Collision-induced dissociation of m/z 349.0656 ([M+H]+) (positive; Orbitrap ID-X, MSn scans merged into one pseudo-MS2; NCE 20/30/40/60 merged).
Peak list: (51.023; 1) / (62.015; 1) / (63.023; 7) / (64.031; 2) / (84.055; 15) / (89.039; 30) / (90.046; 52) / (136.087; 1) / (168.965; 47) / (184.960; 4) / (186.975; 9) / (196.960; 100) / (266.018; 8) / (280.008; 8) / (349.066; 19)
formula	C15H17BrN4O
smiles	c1(C)ccc(Br)cc1C(=O)N1CCCC1c1nncn1C
